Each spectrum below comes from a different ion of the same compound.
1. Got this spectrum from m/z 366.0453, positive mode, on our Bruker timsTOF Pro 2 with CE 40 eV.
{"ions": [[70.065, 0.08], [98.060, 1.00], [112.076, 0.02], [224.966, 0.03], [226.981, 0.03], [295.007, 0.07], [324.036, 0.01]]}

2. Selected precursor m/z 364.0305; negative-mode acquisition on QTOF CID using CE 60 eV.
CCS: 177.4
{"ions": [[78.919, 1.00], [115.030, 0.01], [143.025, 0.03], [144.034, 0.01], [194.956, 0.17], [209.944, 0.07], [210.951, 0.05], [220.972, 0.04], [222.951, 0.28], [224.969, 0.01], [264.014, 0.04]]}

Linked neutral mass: 365.0380 from 366.0453 as [M+H]+; 365.0378 from 364.0305 as [M-H]-
{"formula": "C15H16BrN3O3", "fragments": "from the [M+H]+ precursor, 295.007 C12H12BrN2O2+, 98.060 C5H8NO+, 70.065 C4H8N+", "name": "4-(1-acetylpyrrolidine-3-carbonyl)-6-bromo-1,2,3,4-tetrahydroquinoxalin-2-one", "smiles": "CC(=O)N1CCC(C(=O)N2CC(=O)Nc3ccc(Br)cc32)C1"}
